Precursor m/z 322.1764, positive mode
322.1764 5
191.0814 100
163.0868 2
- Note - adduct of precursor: [M+H]+
- Which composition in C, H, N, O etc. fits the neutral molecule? C16H23N3O4
- Major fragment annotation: 191.0814 C10H11N2O2+
- Total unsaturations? 7
- Can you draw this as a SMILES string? CCC(C)C(NC(=O)Cn1nc2c(cc1=O)CCCC2)C(=O)O
- MS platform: Orbitrap ID-X
- Collision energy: 15% (normalized)
